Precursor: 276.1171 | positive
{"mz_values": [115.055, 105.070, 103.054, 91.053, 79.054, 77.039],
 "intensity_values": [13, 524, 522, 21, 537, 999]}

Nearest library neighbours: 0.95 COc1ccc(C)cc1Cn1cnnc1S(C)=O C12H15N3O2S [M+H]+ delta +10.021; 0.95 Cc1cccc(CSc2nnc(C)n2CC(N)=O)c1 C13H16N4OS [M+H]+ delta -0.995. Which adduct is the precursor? [M+H]+. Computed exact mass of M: 275.1092. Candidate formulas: C6H19ClFN7S (+1.1 ppm), C14H17N3OS (+2.1 ppm), C19H14FN (-4.4 ppm), C7H14FN9S (+7.8 ppm); 25 CHNOPSFCl formulas within 10 ppm. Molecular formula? C14H17N3OS. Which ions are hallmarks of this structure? 91.053 = benzyl/tropylium; 77.039 = phenyl. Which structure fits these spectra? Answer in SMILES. [nH]1nc(SCC(=C)C)n(CCc2ccccc2)c1=O. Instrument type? Bruker timsTOF Pro 2. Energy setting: 60 eV. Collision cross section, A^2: 158.0.
